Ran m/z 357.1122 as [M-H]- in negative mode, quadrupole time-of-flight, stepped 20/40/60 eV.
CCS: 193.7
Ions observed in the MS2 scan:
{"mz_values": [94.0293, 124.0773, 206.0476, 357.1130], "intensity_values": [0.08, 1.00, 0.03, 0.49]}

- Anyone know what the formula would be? C18H19ClN4O2
- Equivalents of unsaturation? 11
- Inferred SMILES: c1ccc(C(C)N(C)C(=O)Nc2nn(-c3ccccc3Cl)cc2C)o1
- Record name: 3-[1-(2-chlorophenyl)-4-methyl-1H-pyrazol-3-yl]-1-[1-(furan-2-yl)ethyl]-1-methylurea
